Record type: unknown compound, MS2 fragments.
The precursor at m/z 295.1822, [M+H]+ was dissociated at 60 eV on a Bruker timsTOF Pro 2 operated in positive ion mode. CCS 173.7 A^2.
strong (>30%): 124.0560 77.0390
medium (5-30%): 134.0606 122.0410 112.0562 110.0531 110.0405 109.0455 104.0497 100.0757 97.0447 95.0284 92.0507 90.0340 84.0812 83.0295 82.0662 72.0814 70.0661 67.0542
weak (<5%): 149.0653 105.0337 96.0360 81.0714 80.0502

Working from [M+H]+: M = 295.1822 - 1.0073 = 294.1749 Da.
10 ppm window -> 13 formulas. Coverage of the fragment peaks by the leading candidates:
C16H23FN2O2 +1.9 ppm, 97%
C16H26N2OS -5.6 ppm, 44%
C11H26N4O3S +8.0 ppm, 55%
Discriminating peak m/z 109.0455: C16H23FN2O2 explains as C7H6F+; C11H26N4O3S has no candidate.
The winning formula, C16H23FN2O2, shows a +1.9 ppm deviation and RDBE 6.
Fragment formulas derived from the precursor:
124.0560 C7H7FN+, loss of C9H17NO2
112.0562 C6H7FN+, loss of C10H17NO2
110.0405 C6H5FN+, loss of C10H19NO2
109.0455 C7H6F+, loss of C9H18N2O2; fluorobenzyl
77.0390 C6H5+, loss of C10H19FN2O2; phenyl
Cleavage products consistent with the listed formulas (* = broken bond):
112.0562 *Nc1ccccc1F
110.0405 *Nc1ccccc1F
77.0390 *c1ccccc1*
Our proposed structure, CC1(C)CC(NCC(=O)Nc2ccccc2F)C(C)(C)O1, matches the formula C16H23FN2O2.
